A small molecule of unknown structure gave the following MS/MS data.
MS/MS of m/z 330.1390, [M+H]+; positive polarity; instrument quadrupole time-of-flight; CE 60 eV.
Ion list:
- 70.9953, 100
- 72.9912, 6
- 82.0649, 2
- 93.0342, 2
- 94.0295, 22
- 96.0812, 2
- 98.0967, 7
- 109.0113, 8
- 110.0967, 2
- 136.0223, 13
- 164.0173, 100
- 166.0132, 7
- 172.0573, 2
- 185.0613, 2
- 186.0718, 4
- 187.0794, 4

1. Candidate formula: C16H19N5OS
2. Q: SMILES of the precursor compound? c1coc(-c2nc(CN3CCCCC3Cn3cncn3)cs2)c1
